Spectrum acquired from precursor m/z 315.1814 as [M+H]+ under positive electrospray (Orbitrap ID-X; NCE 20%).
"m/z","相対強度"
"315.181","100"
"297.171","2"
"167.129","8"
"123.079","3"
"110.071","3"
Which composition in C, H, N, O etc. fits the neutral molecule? C17H22N4O2. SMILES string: Cc1ccc(OCC(=O)N2CCN(c3nccn3C)CC2)cc1.
